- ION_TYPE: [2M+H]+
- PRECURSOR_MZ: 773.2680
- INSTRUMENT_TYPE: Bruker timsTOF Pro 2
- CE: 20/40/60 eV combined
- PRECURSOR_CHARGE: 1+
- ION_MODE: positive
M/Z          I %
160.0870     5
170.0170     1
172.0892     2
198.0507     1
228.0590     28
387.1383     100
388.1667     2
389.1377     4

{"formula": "C20H20ClFN4O", "fragments": "387.1383 C20H21ClFN4O+; 228.0590 C11H12ClFNO+; 160.0870 C9H10N3+", "smiles": "Cn1c(CN2CCOC(c3ccc(F)c(Cl)c3)C2)nnc1-c1ccccc1", "name": "2-(3-chloro-4-fluorophenyl)-4-[(4-methyl-5-phenyl-4H-1,2,4-triazol-3-yl)methyl]morpholine"}
